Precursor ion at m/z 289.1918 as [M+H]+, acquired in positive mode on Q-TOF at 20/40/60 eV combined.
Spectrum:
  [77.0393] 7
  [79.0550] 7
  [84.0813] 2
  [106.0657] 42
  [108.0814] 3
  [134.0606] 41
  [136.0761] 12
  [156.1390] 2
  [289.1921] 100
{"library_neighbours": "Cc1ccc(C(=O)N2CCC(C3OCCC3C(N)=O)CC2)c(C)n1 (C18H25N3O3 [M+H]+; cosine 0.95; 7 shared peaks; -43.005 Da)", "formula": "C17H24N2O2", "smiles": "Cc1ccc(C(=O)N2CCCC(OCC3CC3)C2)c(C)n1"}
